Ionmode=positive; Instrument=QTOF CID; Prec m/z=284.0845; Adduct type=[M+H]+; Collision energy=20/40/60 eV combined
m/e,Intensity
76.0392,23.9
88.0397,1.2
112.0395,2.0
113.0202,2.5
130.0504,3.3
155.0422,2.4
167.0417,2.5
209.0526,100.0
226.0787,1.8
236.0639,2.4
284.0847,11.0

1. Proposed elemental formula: C12H11F2N3O3
2. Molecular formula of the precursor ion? C12H12F2N3O3+
3. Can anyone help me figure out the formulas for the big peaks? 209.0526 C10H7F2N2O+; 76.0392 C2H6NO2+
4. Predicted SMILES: O=C(CO)NCCc1nc(-c2cc(F)cc(F)c2)no1
